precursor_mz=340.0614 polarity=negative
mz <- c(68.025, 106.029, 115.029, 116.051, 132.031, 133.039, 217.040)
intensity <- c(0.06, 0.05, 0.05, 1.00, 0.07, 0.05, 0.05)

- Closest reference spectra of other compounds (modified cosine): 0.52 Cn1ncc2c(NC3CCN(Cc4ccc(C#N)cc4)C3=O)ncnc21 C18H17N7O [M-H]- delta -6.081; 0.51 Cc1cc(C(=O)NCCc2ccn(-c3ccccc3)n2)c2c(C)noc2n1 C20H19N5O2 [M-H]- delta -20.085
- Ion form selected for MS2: [M-H]-
- Determine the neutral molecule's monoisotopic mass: 341.0680
- Top-ranked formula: C16H12ClN5O2
- Molecular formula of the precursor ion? C16H11ClN5O2-
- Structure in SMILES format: NC(=O)c1cc(NC(=O)c2cccc(-n3ccnn3)c2)ccc1Cl
- Record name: 2-chloro-5-[3-(1H-1,2,3-triazol-1-yl)benzamido]benzamide
- Instrument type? Bruker timsTOF Pro 2
- Collision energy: 60 eV
- CCS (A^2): 183.1
